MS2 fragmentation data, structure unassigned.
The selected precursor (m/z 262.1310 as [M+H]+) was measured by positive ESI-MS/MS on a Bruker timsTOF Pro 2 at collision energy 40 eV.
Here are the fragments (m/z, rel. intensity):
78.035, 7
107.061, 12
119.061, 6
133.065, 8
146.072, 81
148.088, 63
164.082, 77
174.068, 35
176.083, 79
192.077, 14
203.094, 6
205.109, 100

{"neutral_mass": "261.1226", "precursor_ion": "C12H16N5O2+", "fragments": "205.109 C10H13N4O+, 203.094 C10H11N4O+, 176.083 C9H10N3O+, 174.068 C9H8N3O+, 148.088 C8H10N3+, 146.072 C8H8N3+", "formula": "C12H15N5O2", "rdbe": "8", "groups": "amide, imide, urea, pyridine, pyrazole", "smiles": "CNC(=O)N(C)C(=O)c1cnc2c(c1)c(C)nn2C"}
